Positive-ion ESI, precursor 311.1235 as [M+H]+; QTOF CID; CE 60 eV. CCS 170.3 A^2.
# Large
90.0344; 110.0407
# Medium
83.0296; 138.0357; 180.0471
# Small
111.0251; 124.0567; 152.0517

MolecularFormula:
C15H19FN2O2S
Structure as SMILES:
CC(=O)Nc1cc(C(=O)N2CCSC(C)C2C)ccc1F
